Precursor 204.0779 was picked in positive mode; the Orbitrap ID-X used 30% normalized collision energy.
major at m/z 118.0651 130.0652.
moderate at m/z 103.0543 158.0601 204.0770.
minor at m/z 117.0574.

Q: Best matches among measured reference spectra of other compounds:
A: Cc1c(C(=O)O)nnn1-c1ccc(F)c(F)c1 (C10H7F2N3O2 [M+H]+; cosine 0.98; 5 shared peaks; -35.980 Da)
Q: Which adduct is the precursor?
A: [M]+
Q: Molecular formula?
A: C12H12O3
Q: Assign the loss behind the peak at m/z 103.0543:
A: C4H5O3
Q: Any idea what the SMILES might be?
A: Cc1cc2occ(CC(=O)O)c2cc1C
